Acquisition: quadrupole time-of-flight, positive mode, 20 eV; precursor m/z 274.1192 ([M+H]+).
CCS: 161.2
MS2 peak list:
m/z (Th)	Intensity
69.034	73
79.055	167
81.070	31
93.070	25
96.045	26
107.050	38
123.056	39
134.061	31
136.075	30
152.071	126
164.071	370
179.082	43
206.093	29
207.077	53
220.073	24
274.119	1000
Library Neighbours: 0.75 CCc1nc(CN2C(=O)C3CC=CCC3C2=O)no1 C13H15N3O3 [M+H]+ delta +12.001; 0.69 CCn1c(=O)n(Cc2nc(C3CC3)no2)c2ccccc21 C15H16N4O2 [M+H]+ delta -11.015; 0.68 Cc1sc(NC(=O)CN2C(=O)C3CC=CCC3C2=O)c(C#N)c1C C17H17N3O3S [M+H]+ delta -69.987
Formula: C14H15N3O3
Groups: imide
Smiles: O=C1C2CC=CCC2C(=O)N1Cc1noc(C2CC2)n1
